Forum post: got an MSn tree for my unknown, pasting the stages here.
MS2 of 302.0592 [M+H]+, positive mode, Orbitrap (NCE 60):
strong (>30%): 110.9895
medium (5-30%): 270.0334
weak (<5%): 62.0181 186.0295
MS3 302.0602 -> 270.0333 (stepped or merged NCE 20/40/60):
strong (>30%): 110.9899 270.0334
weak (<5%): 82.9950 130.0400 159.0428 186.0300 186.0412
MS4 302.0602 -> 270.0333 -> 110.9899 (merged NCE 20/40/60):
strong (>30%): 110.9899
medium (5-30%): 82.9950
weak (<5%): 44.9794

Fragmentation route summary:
C14H12N3O3S+ -(CH4O)-> C13H8N3O2S+ -(C8H5N3O)-> C5H3OS+
Which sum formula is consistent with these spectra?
C14H11N3O3S
What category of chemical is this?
Organoheterocyclic compounds > Benzimidazoles
Translate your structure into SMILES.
COC(=O)Nc1nc2ccc(C(=O)c3cccs3)cc2[nH]1
Give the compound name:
nocodazole
